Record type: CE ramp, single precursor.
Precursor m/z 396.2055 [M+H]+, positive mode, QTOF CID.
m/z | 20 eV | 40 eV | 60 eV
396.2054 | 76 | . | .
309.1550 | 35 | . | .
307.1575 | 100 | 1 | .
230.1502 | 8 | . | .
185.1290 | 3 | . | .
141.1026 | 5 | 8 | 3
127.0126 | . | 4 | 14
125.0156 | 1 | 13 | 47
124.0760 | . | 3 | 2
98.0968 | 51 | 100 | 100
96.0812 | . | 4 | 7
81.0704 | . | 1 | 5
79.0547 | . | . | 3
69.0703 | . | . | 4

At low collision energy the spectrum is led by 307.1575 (C17H24ClN2O+); at high energy, 98.0968 (C6H12N+) takes over.
{"fragments": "307.1575 C17H24ClN2O+, 125.0156 C7H6Cl+, 98.0968 C6H12N+", "formula": "C20H30ClN3O3", "smiles": "CC(C)C(NC(=O)N1CCCC(N(C)CC(=O)O)CC1)c1ccccc1Cl"}
